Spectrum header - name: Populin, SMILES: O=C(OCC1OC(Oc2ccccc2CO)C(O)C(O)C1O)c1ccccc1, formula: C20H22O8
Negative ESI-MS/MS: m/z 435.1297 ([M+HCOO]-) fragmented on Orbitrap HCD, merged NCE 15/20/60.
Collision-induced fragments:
435.1275 / 5, 389.1217 / 4 <C20H21O8->, 123.0446 / 100 <C7H7O2->, 121.0292 / 25 <C7H5O2->, 93.0342 / 4 <C6H5O->, 44.9978 / 42 <CHO2->
